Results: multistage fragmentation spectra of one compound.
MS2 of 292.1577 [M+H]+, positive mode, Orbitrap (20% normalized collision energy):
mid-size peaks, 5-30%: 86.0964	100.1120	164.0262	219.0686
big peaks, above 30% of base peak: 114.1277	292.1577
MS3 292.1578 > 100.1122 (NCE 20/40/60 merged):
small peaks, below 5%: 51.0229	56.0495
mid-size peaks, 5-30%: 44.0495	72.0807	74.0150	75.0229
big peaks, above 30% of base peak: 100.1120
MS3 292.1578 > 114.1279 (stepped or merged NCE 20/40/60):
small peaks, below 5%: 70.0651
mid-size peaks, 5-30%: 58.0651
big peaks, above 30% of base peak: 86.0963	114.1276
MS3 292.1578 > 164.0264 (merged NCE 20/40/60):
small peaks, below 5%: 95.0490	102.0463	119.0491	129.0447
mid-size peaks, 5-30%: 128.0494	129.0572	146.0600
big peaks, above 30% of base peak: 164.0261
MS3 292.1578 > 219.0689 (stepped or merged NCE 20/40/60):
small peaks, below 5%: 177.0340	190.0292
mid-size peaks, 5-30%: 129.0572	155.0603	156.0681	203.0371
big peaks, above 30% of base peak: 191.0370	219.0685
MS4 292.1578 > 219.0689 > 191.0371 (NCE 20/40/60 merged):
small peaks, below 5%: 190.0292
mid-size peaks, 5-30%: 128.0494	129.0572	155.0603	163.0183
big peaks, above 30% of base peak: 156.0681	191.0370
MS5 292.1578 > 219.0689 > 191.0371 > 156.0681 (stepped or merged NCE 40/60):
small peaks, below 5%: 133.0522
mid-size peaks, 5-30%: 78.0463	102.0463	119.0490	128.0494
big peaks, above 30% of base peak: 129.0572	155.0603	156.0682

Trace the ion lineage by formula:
C16H23ClN3+ -(C10H9ClN2)-> C6H14N+
C16H23ClN3+ -(C9H7ClN2)-> C7H16N+
C16H23ClN3+ -(C7H16N2)-> C9H7ClN+
C16H23ClN3+ -(C4H11N)-> C12H12ClN2+ -(C2H4)-> C10H8ClN2+ -(Cl)-> C10H8N2+
What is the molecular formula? C16H22ClN3. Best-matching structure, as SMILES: c1cc2c(NCCCN(CC)CC)ccnc2cc1Cl. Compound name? AQ-13 free base.
